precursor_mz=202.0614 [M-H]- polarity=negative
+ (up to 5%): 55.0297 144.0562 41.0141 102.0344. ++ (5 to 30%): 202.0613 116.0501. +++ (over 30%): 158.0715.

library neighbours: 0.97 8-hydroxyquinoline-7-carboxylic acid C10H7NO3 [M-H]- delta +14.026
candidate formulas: C5H10ClN7 (+0.3 ppm), C7H13ClF3N (-0.9 ppm), C10H9N3O2 (-3.9 ppm); 4 CHNOPSFCl formulas within 5 ppm
formula: C10H9N3O2
precursor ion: C10H8N3O2-
smiles: O=C(O)Cn1cnc(-c2ccccc2)n1
instrument: Orbitrap ID-X
collision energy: NCE 15%
